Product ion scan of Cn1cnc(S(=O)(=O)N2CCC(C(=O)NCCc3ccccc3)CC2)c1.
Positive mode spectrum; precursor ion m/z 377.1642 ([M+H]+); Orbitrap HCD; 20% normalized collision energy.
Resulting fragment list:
83.0602 <4> C4H7N2+
174.0331 <2> C5H8N3O2S+
228.0802 <20> C9H14N3O2S+
256.0750 <47> C10H14N3O3S+
295.1111 <5> C14H19N2O3S+
377.1637 <100> C18H25N4O3S+
